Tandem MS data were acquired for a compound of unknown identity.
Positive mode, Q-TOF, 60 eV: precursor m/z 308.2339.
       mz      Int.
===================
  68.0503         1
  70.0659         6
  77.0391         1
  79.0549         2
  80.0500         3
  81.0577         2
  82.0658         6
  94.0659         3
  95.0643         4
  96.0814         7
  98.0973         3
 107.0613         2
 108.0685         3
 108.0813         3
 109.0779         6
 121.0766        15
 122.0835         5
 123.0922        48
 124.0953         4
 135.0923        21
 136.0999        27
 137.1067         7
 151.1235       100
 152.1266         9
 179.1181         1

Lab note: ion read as [M+H]+, so M = 308.2339 - 1.0073 = 307.2266 Da.
Candidates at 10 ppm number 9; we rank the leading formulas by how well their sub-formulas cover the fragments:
C17H29N3O2 +2.1 ppm, 83%
C10H26FN9O +7.1 ppm, 18%
C12H27F2N7 -9.7 ppm, 15%
C10H29N9S -0.1 ppm, 7%
Consensus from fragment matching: C17H29N3O2 (+2.1 ppm error, RDBE 5).
Working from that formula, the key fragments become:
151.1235 C9H15N2+, loss of C8H15NO2
136.0999 C8H12N2+, loss of C9H18NO2
135.0923 C8H11N2+, loss of C9H19NO2
123.0922 C7H11N2+, loss of C10H19NO2
121.0766 C7H9N2+, loss of C10H21NO2
96.0814 C6H10N+, loss of C11H20N2O2
70.0659 C4H8N+, loss of C13H22N2O2
Cleaved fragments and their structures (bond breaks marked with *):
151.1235 *Cc1c(CC)nn(C)c1CC
136.0999 *c1c(CC)nn(C)c1CC
135.0923 *c1c(CC)nn(C)c1CC
96.0814 *CC1CCCCN1*
Pretty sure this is CCc1nn(C)c(CC)c1CC(=O)N1CCCCC1COC - formula checks out as C17H29N3O2.
